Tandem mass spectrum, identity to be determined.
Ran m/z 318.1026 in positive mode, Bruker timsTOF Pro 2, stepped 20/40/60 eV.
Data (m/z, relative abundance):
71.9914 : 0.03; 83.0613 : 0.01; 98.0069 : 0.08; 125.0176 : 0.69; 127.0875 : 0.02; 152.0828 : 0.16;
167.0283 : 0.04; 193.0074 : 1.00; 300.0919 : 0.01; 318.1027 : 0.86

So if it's [M+H]+, the molecule itself is 318.1026 - 1.0073 = 317.0953 Da.
Considering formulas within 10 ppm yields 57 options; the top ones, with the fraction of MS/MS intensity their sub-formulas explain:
C11H16FN5O3S -1.5 ppm, 100%
C14H15N5O2S +2.1 ppm, 100%
C12H20N3O3PS -3.1 ppm, 100%
Candidates C14H15N5O2S and C11H16FN5O3S share identical fragment coverage; final call C14H15N5O2S (+2.1 ppm, RDBE 10).
Given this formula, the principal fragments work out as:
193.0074 C8H5N2O2S+, loss of C6H11N3
167.0283 C7H7N2OS+, loss of C7H9N3O
152.0828 C7H10N3O+, loss of C7H6N2OS
125.0176 C5H5N2S+, loss of C9H11N3O2
Structural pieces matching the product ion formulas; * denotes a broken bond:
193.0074 *C(=O)c1cnc2sc(C)cn2c1=O
167.0283 *c1cnc2sc(C)cn2c1=O
152.0828 *C(=O)Nc1c(C)c(C)nn1C
The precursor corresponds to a C14H15N5O2S species with structure Cc1cn2c(=O)c(C(=O)Nc3c(C)c(C)nn3C)cnc2s1.
